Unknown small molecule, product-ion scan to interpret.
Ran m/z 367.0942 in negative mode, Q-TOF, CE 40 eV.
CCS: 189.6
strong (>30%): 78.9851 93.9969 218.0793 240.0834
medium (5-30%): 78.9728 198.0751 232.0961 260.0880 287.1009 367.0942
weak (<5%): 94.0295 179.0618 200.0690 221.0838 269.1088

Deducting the [M-H]- adduct from the precursor gives 367.0942 + 1.0073 = 368.1015 Da.
formula_candidates=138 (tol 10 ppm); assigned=C14H19F3N2O4S; error=-0.8 ppm; rdbe=5
Assigned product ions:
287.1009 C13H14F3N2O2-, loss of CH4O2S
260.0880 C12H13F3NO2-, loss of C2H5NO2S
240.0834 C12H12F2NO2-, loss of C2H6FNO2S
218.0793 C10H11F3NO-, loss of C4H7NO3S
93.9969 CH4NO2S-, loss of C13H14F3NO2
78.9851 CH3O2S-, loss of C13H15F3N2O2
78.9728 HNO2S-, loss of C14H17F3NO2
Interpreted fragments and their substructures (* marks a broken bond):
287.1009 *NCc1ccc(C(=O)N2CCC(CC(F)(F)F)CC2)o1
260.0880 *c1ccc(C(=O)N2CCC(CC(F)(F)F)CC2)o1
93.9969 *NS(C)(=O)=O
78.9851 *S(C)(=O)=O
The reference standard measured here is N-({5-[4-(2,2,2-trifluoroethyl)piperidine-1-carbonyl]furan-2-yl}methyl)methanesulfonamide, C14H19F3N2O4S, CS(=O)(=O)NCc1ccc(C(=O)N2CCC(CC(F)(F)F)CC2)o1.
